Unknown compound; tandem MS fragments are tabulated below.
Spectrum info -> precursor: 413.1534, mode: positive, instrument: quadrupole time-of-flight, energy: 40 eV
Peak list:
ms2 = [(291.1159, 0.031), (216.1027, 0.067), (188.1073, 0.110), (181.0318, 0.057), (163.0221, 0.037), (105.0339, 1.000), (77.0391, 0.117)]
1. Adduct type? [M+H]+
2. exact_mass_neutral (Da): 412.1457
3. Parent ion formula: C22H25N2O4S+
4. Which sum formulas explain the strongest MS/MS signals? 188.1073 C12H14NO+; 105.0339 C7H5O+; 77.0391 C6H5+
5. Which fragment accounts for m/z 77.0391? C6H5+
6. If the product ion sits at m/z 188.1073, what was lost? C10H11NO3S
7. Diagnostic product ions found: 105.0339 = benzoyl; 77.0391 = phenyl
8. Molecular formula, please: C22H24N2O4S
9. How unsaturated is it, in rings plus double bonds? 12
10. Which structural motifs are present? amide; benzene ring; piperidine
11. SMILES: O=C(NCc1ccc2c(c1)CCS2(=O)=O)C1CCCN(C(=O)c2ccccc2)C1
